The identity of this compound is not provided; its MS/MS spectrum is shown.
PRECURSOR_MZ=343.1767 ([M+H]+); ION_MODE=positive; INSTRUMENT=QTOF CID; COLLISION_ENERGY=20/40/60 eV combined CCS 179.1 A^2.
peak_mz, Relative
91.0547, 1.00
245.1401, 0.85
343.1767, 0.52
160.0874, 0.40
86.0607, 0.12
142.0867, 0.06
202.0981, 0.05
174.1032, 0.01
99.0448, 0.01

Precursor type [M+H]+; M(neutral) = 343.1767 - 1.0073 = 342.1694 Da.
Formula: C18H22N4O3, +0.7 ppm, RDBE 10 (one of 49 candidates at 10 ppm).
Major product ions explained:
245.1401 C13H17N4O+, loss of C5H6O2
202.0981 C11H12N3O+, loss of C7H11NO2
160.0874 C9H10N3+, loss of C9H13NO3
142.0867 C7H12NO2+, loss of C11H11N3O
91.0547 C7H7+, loss of C11H16N4O3; benzyl/tropylium
86.0607 C4H8NO+, loss of C14H15N3O2
It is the C18H22N4O3 compound drawn as O=C(C1CCOC1)N1CCOCC1c1ncnn1Cc1ccccc1.
